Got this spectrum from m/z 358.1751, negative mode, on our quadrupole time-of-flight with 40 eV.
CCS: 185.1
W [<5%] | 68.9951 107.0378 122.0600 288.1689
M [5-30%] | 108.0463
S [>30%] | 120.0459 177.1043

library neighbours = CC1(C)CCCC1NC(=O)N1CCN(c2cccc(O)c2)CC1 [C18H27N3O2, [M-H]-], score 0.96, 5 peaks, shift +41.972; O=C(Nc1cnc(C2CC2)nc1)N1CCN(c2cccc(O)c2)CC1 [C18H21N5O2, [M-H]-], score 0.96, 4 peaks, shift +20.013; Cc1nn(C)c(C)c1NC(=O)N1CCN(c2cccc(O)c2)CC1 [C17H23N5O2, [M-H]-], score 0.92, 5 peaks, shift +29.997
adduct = [M-H]-
formula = C17H24F3N3O2
fragments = 120.0459 C7H6NO-; 68.9951 CF3-
smiles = CCC(C)C(NC(=O)N1CCN(c2cccc(O)c2)CC1)C(F)(F)F
